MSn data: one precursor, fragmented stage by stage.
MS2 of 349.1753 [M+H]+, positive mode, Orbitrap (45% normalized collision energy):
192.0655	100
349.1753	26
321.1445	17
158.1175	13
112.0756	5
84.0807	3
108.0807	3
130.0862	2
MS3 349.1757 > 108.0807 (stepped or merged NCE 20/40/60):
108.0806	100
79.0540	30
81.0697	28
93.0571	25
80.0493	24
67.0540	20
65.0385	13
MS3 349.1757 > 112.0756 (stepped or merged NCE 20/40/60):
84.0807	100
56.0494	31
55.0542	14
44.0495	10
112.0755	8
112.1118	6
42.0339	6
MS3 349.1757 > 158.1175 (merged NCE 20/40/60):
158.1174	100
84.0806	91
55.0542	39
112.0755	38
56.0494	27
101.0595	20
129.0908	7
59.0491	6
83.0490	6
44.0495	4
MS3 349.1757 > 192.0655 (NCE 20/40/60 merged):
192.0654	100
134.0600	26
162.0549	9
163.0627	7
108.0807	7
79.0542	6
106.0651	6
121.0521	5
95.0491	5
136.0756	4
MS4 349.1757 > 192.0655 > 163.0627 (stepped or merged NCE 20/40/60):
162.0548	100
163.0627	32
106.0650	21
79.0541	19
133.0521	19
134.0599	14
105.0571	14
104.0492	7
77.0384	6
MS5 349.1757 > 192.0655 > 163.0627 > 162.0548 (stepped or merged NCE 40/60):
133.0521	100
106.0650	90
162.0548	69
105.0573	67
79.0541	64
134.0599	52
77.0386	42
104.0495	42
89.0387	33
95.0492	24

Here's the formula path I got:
C18H25N2O5+ -(C11H15NO5)-> C7H10N+
C18H25N2O5+ -(C12H15NO4)-> C6H10NO+
C18H25N2O5+ -(C10H9NO3)-> C8H16NO2+
C18H25N2O5+ -(C8H15NO2)-> C10H10NO3+ -(CHO)-> C9H9NO2+ -(H)-> C9H8NO2+
Q: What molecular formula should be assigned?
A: C18H24N2O5
Q: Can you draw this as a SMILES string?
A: CCOC(=O)C1CCCN(C(=O)c2c(OC)cc(=O)n3c2CCC3)C1
